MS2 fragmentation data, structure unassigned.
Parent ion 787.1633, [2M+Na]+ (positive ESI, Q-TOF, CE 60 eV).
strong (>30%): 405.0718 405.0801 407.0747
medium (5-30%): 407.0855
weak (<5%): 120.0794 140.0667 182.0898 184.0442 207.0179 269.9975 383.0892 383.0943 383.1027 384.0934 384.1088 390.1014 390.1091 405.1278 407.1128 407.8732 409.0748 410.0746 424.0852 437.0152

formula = C16H19ClN4O3S
smiles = S(=O)(=O)(NC1CCCN(c2ccnn2CC)C1=O)c1ccc(Cl)cc1
